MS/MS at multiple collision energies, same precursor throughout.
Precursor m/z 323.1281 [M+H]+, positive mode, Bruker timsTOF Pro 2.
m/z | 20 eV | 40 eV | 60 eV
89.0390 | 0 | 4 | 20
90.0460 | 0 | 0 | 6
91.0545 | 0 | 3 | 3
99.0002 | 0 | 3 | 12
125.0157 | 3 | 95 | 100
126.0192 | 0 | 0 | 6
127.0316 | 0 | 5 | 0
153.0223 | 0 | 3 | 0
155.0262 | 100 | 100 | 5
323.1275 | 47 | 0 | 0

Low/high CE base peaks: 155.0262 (C8H8ClO+) / 125.0157 (C7H6Cl+).
Peak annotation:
155.0262 C8H8ClO+; 125.0157 C7H6Cl+; 99.0002 C5H4Cl+; 89.0390 C7H5+
What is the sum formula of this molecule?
C15H19ClN4O2
Enter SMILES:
COc1cc(Cl)ccc1CN1CCC(O)(Cn2ccnn2)C1
